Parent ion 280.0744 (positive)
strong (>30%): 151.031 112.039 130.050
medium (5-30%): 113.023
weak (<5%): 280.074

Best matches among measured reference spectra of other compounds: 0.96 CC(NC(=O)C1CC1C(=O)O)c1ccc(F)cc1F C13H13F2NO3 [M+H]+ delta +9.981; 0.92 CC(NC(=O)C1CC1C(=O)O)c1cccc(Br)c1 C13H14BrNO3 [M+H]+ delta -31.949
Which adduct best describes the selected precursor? [M+H]+
Possible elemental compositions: C8H17F3NO2PS (+0.5 ppm), C13H6FN7 (+0.9 ppm), C14H14ClNO3 (+3.2 ppm), C7H16F2NO6P (-4.3 ppm); 21 CHNOPSFCl formulas within 5 ppm
What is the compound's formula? C14H14ClNO3
Candidate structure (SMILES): O=C(O)C1CC1C(=O)NC1CCc2c(Cl)cccc21
Name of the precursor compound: 2-[(4-chloro-2,3-dihydro-1H-inden-1-yl)carbamoyl]cyclopropane-1-carboxylic acid
MS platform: Orbitrap ID-X
CE: NCE 20
